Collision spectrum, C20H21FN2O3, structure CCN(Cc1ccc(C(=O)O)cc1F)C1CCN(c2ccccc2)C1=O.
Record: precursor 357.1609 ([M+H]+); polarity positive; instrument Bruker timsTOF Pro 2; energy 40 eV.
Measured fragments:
153.036 100
125.041 37
258.093 36
106.066 18
224.109 11
161.084 6
160.076 6
203.118 5
72.081 4
118.066 3
CCS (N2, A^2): 187.0
